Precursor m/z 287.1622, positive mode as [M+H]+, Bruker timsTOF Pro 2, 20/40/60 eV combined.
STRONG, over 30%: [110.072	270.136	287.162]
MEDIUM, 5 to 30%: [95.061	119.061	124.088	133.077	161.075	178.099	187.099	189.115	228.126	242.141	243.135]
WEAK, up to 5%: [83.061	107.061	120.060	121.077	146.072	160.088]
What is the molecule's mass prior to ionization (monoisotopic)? 286.1542. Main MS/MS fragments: 270.136 C14H16N5O+, 178.099 C9H12N3O+, 110.072 C5H8N3+. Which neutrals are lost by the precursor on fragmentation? H3N (ammonia) to 270.136. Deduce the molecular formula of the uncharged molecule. C14H18N6O. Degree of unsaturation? 9. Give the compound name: (5R,6S)-6-(1-methyl-1H-pyrazol-4-yl)-5-[(6-methylpyrimidin-4-yl)amino]piperidin-2-one. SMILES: Cc1cc(NC2CCC(=O)NC2c2cnn(C)c2)ncn1.
